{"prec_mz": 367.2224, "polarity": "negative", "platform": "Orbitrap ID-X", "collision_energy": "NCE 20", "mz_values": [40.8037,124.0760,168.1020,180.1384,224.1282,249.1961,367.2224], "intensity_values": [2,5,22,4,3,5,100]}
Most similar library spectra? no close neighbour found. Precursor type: [M-H]-. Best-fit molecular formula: C19H32N2O5. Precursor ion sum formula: C19H31N2O5-. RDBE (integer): 5. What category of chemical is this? Amino acids, peptides, and analogues. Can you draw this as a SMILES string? CCCC(NC(C)C(=O)N1C(C(=O)O)CC2CCCCC21)C(=O)OCC. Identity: Perindopril.
